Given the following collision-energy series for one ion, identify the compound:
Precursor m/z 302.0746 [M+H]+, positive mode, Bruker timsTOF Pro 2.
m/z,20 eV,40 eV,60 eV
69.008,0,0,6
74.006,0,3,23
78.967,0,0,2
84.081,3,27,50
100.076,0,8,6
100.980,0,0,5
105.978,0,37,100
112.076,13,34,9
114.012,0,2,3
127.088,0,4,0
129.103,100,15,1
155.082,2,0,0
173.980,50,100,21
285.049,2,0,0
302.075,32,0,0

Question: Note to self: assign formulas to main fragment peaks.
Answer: 173.980 C4H4N3OS2+; 129.103 C6H13N2O+; 112.076 C6H10NO+; 84.081 C5H10N+
Question: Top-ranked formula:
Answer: C10H15N5O2S2
Question: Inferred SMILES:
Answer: CSc1nsc(NC(=O)N2CCCC(C(N)=O)C2)n1
